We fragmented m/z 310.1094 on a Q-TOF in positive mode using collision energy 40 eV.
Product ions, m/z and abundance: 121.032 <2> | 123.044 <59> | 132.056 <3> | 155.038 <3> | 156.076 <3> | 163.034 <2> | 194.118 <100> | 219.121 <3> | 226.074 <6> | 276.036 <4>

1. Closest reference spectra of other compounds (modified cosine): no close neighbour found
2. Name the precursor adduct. [M+Na]+
3. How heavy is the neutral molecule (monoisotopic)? 287.1191
4. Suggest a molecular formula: C13H21NO4S
5. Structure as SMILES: CCS(=O)(=O)CC(C)N(C)C(=O)c1cc(C)oc1C
